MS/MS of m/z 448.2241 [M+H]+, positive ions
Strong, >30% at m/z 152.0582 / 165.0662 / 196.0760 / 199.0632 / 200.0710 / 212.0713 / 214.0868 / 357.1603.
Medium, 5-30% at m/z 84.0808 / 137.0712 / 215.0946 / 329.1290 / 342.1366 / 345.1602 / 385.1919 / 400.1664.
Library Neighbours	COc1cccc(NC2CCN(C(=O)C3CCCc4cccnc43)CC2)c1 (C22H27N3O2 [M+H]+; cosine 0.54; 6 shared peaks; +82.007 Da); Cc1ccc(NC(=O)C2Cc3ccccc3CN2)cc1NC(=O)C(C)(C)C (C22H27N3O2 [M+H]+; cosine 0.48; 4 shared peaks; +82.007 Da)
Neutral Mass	447.2158
Formula	C26H29N3O4
Fragments	214.0868 C13H12NO2+, 212.0713 C13H10NO2+, 199.0632 C12H9NO2+, 196.0760 C13H10NO+, 165.0662 C8H9N2O2+
Class	Benzopyrans / 1-benzopyrans
Name	Taichunamide H
Smiles	CC1(C)C=Cc2c(ccc3c2N=C2C3(O)CC34NC(=O)C5(CCCN5C3=O)CC4C2(C)C)O1
Reported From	Aspergillus versicolor
Instrument	Orbitrap ID-X
Collision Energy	NCE 60
